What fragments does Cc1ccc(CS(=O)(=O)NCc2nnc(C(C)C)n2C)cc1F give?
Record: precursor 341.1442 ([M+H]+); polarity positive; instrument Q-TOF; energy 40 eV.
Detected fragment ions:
123.0614 100
126.0909 33
126.1036 33
138.1033 13
139.0989 44
153.1142 30
155.1299 14
201.0808 24
Ion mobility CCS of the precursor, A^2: 176.8
